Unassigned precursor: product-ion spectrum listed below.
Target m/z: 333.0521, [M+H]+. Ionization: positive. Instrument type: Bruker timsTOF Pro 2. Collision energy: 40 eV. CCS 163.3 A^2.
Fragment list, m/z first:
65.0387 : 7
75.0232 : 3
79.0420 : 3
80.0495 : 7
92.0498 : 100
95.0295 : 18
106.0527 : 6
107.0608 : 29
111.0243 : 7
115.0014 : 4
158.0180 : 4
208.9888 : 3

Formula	C13H11F3N2O3S
Smiles	O=S(=O)(NCc1ccccn1)c1ccccc1OC(F)(F)F
